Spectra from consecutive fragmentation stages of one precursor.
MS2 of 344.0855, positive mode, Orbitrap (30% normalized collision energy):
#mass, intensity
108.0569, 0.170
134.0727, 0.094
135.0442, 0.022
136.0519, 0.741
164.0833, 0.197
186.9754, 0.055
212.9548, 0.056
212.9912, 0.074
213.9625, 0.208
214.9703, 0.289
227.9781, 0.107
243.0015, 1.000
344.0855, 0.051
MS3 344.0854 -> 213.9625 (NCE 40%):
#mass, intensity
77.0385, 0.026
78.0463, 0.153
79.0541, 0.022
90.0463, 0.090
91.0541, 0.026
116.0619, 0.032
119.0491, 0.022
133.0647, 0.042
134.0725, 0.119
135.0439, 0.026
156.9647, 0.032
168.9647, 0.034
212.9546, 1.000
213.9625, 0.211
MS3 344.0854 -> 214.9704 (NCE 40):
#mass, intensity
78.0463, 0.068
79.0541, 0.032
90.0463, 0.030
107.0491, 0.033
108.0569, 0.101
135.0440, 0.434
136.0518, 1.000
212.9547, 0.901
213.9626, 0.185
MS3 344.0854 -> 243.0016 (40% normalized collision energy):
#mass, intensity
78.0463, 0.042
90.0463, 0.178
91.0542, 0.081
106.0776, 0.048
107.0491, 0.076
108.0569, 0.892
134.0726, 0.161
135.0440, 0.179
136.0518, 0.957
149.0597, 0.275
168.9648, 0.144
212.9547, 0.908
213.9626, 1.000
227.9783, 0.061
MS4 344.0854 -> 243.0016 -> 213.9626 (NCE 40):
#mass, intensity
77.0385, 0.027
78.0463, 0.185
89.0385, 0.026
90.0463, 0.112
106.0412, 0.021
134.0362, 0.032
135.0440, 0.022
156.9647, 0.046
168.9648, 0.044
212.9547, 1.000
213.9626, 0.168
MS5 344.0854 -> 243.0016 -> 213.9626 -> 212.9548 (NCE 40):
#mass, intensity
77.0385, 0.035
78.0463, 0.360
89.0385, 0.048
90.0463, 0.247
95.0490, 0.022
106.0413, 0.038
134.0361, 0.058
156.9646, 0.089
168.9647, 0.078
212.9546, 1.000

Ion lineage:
C15H23BrNO3+ -(C7H16NO)-> C8H7BrO2+
C15H23BrNO3+ -(C7H15NO)-> C8H8BrO2+
C15H23BrNO3+ -(C5H11NO)-> C10H12BrO2+ -(C2H5)-> C8H7BrO2+ -(H)-> C8H6BrO2+
adduct	[M+H]+
formula	C15H22BrNO3
name	N-(5-bromo-2-ethoxy-3-methoxybenzyl)-N-(tetrahydro-2-furanylmethyl)amine
smiles	O1CCCC1CNCc1cc(Br)cc(OC)c1OCC
